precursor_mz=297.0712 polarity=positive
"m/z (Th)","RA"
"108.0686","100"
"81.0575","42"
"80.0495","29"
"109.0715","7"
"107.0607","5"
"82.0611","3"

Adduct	[M+H]+
Formula	C13H13FN2O3S
Precursor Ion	C13H14FN2O3S+
Fragments	108.0686 C6H8N2+; 107.0607 C6H7N2+; 80.0495 C5H6N+
Smiles	COc1cc(S(=O)(=O)Nc2ccc(C)nc2)ccc1F
Instrument	Bruker timsTOF Pro 2
Collision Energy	40 eV
Ccs	168.4
